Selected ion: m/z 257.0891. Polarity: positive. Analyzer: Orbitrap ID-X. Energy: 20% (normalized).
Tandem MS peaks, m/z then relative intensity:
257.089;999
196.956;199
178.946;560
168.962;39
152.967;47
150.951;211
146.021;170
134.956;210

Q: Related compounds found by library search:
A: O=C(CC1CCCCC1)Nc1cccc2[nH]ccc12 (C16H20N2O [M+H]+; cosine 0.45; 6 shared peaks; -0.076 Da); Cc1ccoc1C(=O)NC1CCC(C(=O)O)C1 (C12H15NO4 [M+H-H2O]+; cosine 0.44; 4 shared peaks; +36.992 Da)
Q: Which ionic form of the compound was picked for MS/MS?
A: [M+Na]+
Q: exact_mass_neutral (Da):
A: 234.1004
Q: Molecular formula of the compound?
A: C12H14N2O3
Q: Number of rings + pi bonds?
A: 7
Q: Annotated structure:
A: O=C(O)C1CCCN(C(=O)c2ccccn2)C1
Q: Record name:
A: 1-(pyridine-2-carbonyl)piperidine-3-carboxylic acid
